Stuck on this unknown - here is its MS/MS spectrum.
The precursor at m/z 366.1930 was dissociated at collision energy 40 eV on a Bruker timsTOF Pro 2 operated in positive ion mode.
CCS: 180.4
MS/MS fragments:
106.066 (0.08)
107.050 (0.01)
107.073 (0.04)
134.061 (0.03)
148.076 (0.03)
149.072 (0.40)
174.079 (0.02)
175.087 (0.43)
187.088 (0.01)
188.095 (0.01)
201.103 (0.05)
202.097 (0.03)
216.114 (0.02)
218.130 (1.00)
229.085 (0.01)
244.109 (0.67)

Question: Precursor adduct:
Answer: [M+H]+
Question: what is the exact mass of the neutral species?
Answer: 365.1852
Question: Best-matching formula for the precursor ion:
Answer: C20H24N5O2+
Question: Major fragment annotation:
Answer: 244.109 C13H14N3O2+, 218.130 C12H16N3O+, 175.087 C10H11N2O+
Question: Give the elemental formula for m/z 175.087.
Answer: C10H11N2O+
Question: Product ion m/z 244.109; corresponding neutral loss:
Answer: C7H10N2
Question: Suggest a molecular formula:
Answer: C20H23N5O2
Question: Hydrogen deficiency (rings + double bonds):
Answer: 12
Question: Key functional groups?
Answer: urea, benzene ring, pyridine, piperazine
Question: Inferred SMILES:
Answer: N1(c2nc3cc(C)ccc3o2)CCN(C(=O)NCc2cncc(C)c2)CC1
